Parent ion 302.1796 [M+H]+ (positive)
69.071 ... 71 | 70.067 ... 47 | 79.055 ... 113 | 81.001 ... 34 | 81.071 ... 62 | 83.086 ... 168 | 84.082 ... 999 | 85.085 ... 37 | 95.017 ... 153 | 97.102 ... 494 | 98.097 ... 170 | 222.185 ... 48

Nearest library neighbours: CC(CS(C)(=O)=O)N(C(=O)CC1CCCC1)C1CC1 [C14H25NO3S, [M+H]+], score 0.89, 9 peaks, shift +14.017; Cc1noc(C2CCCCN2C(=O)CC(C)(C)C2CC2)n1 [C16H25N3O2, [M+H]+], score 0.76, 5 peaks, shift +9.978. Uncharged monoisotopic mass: 301.1712. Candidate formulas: C10H22F3N5O2 (-0.8 ppm), C13H21F2N5O (+3.0 ppm), C15H27NO3S (+3.8 ppm), C8H24FN7O2S (+9.0 ppm); 12 CHNOPSFCl formulas within 10 ppm. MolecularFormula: C15H27NO3S. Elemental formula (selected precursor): C15H28NO3S+. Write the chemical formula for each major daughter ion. 98.097 C6H12N+, 97.102 C7H13+, 84.082 C5H10N+. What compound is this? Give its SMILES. CC(CS(C)(=O)=O)N(C(=O)CC1CCCCC1)C1CC1. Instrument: Bruker timsTOF Pro 2. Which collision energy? 60 eV. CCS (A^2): 169.4.
